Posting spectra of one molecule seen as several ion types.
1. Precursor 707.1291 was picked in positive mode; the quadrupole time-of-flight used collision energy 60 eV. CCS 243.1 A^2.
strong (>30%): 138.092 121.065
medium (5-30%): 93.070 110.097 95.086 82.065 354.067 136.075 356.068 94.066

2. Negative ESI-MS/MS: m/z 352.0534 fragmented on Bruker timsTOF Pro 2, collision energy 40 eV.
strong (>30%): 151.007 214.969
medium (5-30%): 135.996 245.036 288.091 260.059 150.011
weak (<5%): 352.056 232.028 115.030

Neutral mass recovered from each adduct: 353.0609 from 707.1291 as [2M+H]+; 353.0607 from 352.0534 as [M-H]-.
1. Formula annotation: C15H16ClN3O3S
2. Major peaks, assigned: from the [M-H]- precursor, 214.969 C7H4ClN2O2S-, 135.996 C7H3ClN-
3. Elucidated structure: N(C1CCC(=O)NC12CCC2)S(=O)(=O)c1cccc(Cl)c1C#N
4. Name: 3-chloro-2-cyano-N-{6-oxo-5-azaspiro[3.5]nonan-9-yl}benzene-1-sulfonamide
